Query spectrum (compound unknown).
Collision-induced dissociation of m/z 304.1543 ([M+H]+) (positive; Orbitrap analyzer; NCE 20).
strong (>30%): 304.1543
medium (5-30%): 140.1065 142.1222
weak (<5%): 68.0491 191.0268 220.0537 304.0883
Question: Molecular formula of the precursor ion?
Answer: C17H22NO4+
Question: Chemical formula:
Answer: C17H21NO4
Question: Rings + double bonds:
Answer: 8
Question: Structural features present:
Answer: amide, methoxy, benzene ring, piperidine, pyrrolidine
Question: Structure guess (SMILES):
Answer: COC1CC2CCC(C1)N2C(=O)Cc1ccc2c(c1)OCO2
